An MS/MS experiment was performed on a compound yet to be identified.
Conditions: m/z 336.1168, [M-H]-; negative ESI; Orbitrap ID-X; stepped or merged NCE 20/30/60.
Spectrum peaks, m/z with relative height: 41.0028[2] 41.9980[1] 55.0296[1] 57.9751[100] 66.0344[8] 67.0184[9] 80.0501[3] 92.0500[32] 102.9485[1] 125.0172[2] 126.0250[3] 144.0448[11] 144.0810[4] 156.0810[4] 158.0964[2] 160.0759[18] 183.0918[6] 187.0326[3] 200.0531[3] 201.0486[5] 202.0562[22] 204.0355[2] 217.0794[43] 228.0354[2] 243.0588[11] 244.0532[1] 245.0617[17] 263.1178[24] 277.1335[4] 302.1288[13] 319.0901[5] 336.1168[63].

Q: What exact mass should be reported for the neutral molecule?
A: 337.1249
Q: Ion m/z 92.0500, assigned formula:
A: C6H6N-
Q: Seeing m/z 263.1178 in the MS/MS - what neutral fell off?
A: C2H3NS
Q: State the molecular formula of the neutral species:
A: C19H19N3OS
Q: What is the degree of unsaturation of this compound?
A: 12
Q: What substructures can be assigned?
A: amide; benzene ring
Q: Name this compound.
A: 1,6-dimethyl-N,4-diphenyl-2-thioxo-1,2,3,4-tetrahydropyrimidine-5-carboxamide
Q: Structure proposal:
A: CC1=C(C(=O)Nc2ccccc2)C(c2ccccc2)NC(=S)N1C
